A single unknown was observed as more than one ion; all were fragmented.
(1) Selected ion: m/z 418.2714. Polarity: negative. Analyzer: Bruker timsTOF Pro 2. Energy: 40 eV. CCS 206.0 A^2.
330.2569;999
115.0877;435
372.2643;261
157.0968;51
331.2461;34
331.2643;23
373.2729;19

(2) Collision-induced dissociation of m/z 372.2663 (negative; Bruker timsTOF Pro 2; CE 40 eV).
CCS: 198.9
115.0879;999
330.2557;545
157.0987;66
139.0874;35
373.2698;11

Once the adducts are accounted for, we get 373.2732 from 418.2714 as [M+HCOO]-, 373.2736 from 372.2663 as [M-H]-.
{"formula": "C22H35N3O2", "fragments": "from the [M+HCOO]- precursor, 372.2643 C22H34N3O2-; 330.2569 C20H32N3O-; 157.0968 C7H13N2O2-; 115.0877 C5H11N2O-", "smiles": "CC(=O)NC(C(=O)NCc1ccccc1CN1CC(C)CC(C)C1)C(C)C"}
